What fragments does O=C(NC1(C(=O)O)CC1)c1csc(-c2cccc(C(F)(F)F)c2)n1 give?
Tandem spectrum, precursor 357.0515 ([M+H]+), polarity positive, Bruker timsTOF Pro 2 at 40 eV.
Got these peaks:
strong (>30%): 256.004 [C11H5F3NOS+] 311.046 [C14H10F3N2OS+]
medium (5-30%): 228.009 274.015 255.020 242.025 269.036 [C12H8F3N2S+]
weak (<5%): 97.011 268.040 112.022
